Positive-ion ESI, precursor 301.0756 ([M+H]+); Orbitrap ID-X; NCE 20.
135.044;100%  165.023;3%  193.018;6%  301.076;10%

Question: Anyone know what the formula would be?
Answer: C14H12N4O2S
Question: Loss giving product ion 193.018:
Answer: C7H8O
Question: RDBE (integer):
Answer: 11
Question: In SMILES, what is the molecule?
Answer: COc1ccc(C(=O)CSc2ncnc3nc[nH]c23)cc1
